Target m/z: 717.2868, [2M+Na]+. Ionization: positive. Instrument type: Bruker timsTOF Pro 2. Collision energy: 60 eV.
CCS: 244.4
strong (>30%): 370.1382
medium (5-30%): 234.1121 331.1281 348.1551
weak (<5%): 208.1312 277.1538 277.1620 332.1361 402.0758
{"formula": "C17H21N3O5", "smiles": "COc1cc2c(cc1OC)CCN(C(=O)CC1NC(=O)NC1=O)CC2"}
